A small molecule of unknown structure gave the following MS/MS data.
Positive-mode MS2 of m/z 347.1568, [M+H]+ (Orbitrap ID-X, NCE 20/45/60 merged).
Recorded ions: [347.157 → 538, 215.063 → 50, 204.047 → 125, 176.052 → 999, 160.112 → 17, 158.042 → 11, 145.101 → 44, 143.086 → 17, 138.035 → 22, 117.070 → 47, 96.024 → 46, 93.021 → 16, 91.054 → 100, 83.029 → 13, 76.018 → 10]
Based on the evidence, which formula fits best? C19H20F2N2O2. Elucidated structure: O=C(c1cc(OCC(F)F)ccn1)N1CCC(Cc2ccccc2)C1.
